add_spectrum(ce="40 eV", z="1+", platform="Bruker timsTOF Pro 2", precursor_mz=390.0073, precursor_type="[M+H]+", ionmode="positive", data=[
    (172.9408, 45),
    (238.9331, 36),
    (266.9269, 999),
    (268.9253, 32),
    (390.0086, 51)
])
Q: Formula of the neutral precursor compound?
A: C14H11BrF3N3O2
Q: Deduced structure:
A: c12n[nH]cc1N(C(=O)c1ccc(Br)c(OC(F)(F)F)c1)CCC2
